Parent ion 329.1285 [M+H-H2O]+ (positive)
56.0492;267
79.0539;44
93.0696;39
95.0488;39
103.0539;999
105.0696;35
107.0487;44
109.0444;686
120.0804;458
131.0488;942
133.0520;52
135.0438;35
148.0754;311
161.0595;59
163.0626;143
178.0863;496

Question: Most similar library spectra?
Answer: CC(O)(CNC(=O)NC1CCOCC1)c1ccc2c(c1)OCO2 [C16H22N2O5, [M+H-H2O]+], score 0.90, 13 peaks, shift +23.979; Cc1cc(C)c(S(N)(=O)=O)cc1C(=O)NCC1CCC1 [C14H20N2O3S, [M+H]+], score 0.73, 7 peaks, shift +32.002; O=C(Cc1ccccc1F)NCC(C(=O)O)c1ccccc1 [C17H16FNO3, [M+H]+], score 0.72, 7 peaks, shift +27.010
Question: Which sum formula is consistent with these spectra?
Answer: C18H19FN2O4
Question: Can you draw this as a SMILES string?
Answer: CC(O)(CNC(=O)NCc1ccc(F)cc1)c1ccc2c(c1)OCO2
Question: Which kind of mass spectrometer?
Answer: Orbitrap ID-X
Question: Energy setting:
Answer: 60% (normalized)
